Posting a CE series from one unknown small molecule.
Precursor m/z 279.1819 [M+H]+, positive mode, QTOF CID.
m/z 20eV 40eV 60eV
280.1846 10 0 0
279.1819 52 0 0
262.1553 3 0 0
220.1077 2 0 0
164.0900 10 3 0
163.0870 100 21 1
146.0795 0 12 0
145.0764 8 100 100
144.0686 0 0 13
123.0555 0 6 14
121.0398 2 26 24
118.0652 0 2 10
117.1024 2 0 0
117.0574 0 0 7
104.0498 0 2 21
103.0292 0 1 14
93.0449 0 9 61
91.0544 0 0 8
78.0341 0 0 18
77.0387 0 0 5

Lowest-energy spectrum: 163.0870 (C9H11N2O+) on top. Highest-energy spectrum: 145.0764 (C9H9N2+) on top.
{"fragments": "163.0870 C9H11N2O+; 145.0764 C9H9N2+; 144.0686 C9H8N2+; 123.0555 C6H7N2O+; 121.0398 C6H5N2O+; 118.0652 C8H8N+; 104.0498 C7H6N+; 103.0292 C6H3N2+", "formula": "C14H22N4O2", "smiles": "CC(C)N(CC(N)=O)C(=O)c1cccnc1NC(C)C"}
